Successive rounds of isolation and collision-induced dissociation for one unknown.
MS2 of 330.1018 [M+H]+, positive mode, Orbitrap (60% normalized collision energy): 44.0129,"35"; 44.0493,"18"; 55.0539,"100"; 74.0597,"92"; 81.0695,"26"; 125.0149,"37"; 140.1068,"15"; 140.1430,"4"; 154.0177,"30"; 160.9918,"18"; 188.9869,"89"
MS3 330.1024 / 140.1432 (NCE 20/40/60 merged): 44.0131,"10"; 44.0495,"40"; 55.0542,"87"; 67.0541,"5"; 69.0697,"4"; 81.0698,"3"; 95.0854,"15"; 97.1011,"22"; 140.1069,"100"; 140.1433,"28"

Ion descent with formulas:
C16H22Cl2NO2+, minus C7H4Cl2O2 gives C9H18N+
FORMULA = C16H21Cl2NO2
SMILES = O=C(NC1CCCCCC1)C(C)Oc1ccc(Cl)cc1Cl
